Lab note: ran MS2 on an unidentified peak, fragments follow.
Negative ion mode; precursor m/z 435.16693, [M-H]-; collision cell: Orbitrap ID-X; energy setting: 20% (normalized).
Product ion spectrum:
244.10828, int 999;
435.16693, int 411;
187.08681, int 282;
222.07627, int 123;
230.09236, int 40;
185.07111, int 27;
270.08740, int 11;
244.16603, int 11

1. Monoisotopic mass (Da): 436.1747
2. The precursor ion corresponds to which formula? C23H23N4O5-
3. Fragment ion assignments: 244.10828 C13H14N3O2-; 230.09236 C12H12N3O2-; 187.08681 C11H11N2O-
4. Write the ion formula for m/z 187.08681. C11H11N2O-
5. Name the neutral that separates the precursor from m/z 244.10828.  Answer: C10H9NO3
6. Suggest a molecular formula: C23H24N4O5
7. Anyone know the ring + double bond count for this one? 14
8. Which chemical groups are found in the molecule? ester, amide, benzene ring
9. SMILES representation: c1ccc2nc(CCC(=O)NC)c(=O)n(CC(=O)Nc3cccc(C(=O)OCC)c3)c2c1
10. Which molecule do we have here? ETHYL 3-(2-{3-[2-(METHYLCARBAMOYL)ETHYL]-2-OXO-1,2-DIHYDROQUINOXALIN-1-YL}ACETAMIDO)BENZOATE
